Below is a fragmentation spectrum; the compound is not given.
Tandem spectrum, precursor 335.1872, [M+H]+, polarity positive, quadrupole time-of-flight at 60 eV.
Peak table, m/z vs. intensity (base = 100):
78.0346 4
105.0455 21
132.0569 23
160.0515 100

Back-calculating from [M+H]+, 335.1872 - 1.0073 yields a neutral mass of 334.1799 Da.
How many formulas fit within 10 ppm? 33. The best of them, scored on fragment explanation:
C20H22N4O +1.7 ppm, 100%
C17H23FN4O2 -1.7 ppm, 100%
C18H27N2O2P -3.3 ppm, 100%
Result: C20H22N4O (+1.7 ppm, RDBE 12). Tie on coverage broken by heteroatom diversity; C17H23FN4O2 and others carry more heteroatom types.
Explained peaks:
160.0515 C8H6N3O+, loss of C12H17N
132.0569 C7H6N3+, loss of C13H17NO
78.0346 C5H4N+, loss of C15H19N3O
These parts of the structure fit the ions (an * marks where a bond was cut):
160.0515 *C(=O)c1cnn2ccc(C)nc12
132.0569 *c1cnn2ccc(C)nc12
The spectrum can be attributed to 1-{5-methylpyrazolo[1,5-a]pyrimidine-3-carbonyl}-2-(2-phenylethyl)pyrrolidine, C20H22N4O, Cc1ccn2ncc(C(=O)N3CCCC3CCc3ccccc3)c2n1.
